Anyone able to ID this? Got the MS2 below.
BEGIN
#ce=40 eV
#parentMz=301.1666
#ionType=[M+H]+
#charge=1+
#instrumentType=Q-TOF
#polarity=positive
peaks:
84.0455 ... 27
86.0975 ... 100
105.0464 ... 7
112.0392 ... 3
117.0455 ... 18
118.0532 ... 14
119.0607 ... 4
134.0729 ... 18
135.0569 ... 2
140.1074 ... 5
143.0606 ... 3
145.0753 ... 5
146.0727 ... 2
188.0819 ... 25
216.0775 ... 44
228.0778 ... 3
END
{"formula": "C16H20N4O2", "smiles": "CC(C)CN1CC(C(=O)NCc2cncc(C#N)c2)CC1=O"}
